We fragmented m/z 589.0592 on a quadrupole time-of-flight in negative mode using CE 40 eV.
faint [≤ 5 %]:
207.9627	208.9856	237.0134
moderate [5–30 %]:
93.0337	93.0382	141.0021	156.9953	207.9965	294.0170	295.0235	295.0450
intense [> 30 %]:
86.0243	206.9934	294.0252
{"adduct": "[2M-H]-", "formula": "C10H11F2NO5S", "fragments": "206.9934 C7H5F2O3S-; 93.0337 C6H5O-; 86.0243 C3H4NO2-", "groups": "carboxylic acid; sulfonamide; benzene ring", "smiles": "CN(CC(=O)O)S(=O)(=O)c1ccccc1OC(F)F"}
